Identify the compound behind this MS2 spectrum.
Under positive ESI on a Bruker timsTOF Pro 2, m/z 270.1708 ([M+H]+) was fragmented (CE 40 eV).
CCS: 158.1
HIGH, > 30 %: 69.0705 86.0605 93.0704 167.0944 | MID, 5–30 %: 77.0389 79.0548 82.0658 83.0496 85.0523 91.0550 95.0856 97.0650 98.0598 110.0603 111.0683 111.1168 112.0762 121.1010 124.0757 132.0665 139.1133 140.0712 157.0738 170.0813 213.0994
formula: C14H23NO4
smiles: CC(C)CC1(C(=O)N2CCOC(C(=O)O)C2)CCC1
